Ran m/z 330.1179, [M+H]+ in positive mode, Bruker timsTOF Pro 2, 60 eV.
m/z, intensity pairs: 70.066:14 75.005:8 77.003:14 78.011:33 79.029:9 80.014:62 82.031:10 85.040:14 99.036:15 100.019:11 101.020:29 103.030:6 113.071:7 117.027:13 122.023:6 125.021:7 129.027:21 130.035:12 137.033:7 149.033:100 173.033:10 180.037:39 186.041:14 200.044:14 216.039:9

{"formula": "C13H14F3N5O2", "smiles": "NC1CCN(C(=O)c2cc(Cn3ccc(C(F)(F)F)n3)on2)C1"}
